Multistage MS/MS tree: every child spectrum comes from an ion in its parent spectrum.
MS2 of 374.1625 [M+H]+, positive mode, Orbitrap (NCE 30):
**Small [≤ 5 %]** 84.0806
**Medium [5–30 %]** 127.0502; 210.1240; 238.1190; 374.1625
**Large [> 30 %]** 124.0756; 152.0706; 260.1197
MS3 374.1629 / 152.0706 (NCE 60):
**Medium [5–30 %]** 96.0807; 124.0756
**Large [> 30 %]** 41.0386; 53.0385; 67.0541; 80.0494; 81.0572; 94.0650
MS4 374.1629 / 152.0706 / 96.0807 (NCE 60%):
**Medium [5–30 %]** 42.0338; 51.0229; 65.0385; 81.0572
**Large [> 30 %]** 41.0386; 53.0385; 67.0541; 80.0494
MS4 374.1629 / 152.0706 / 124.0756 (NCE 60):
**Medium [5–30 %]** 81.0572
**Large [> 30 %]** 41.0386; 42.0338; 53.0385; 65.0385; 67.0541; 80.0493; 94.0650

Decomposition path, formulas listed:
C18H21FN5O3+, minus C10H11FN4O gives C8H10NO2+, minus C2O2 gives C6H10N+
C18H21FN5O3+, minus C10H11FN4O gives C8H10NO2+, minus CO gives C7H10NO+
Question: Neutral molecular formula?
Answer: C18H20FN5O3
Question: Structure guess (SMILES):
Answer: O=C(CN1CCCC(c2nc(-c3ccc(F)cc3)no2)C1)N1CCNC1=O
Question: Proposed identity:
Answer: 1-(2-{3-[3-(4-fluorophenyl)-1,2,4-oxadiazol-5-yl]piperidin-1-yl}acetyl)imidazolidin-2-one
